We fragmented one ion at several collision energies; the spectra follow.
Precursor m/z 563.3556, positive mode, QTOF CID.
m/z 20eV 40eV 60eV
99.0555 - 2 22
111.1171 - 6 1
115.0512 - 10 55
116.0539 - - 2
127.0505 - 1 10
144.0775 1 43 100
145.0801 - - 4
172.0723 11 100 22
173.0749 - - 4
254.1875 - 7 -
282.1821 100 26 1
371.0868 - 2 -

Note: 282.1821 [C14H24N3O3+] is the top peak at low CE, replaced by 144.0775 [C5H10N3O2+] once the energy is high.
Q: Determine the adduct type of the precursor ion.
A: [2M+H]+
Q: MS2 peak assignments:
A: 282.1821 C14H24N3O3+, 172.0723 C6H10N3O3+, 144.0775 C5H10N3O2+, 115.0512 C4H7N2O2+, 99.0555 C4H7N2O+
Q: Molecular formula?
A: C14H23N3O3
Q: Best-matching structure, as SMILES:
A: C1CCC(C)CCC1NC(=O)C(=O)N1CCNC(=O)C1
